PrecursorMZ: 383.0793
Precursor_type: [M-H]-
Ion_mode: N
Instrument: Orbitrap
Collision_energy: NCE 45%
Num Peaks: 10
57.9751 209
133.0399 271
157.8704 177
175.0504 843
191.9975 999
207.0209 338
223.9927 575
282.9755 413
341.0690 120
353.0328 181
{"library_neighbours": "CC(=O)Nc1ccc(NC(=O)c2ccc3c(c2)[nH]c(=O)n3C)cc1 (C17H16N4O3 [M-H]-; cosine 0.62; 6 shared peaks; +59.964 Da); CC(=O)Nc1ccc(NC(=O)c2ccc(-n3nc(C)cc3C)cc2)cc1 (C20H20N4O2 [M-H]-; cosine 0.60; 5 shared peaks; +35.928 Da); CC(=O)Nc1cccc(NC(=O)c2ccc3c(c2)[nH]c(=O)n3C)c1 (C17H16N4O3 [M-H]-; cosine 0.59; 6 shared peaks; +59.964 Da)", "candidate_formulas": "C15H26Cl2N2OS2 (+0.6 ppm), C19H20ClF2O2P (+2.2 ppm), C13H22ClFN4O2S2 (+2.3 ppm), C20H17ClN2O4 (-2.9 ppm); 89 CHNOPSFCl formulas within 5 ppm", "formula": "C20H17ClN2O4", "precursor_ion": "C20H16ClN2O4-", "fragments": "207.0209 C11H8ClO2-, 191.9975 C10H5ClO2-, 175.0504 C9H7N2O2-", "smiles": "O=C(Nc1ccc(NC(C)=O)cc1)C1=Cc2cc(Cl)cc(OC)c2OC=C1"}
